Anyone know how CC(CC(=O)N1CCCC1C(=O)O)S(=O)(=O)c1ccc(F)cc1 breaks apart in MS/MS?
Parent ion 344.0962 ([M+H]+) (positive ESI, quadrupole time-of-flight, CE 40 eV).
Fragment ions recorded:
# Large
142.9968 [C6H4FOS+]
# Medium
70.0653 [C4H8N+]; 69.0336 [C4H5O+]; 116.0703 [C5H10NO2+]; 115.0014 [C5H4FS+]; 144.9932
# Small
114.0550 [C5H8NO2+]
CCS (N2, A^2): 173.9
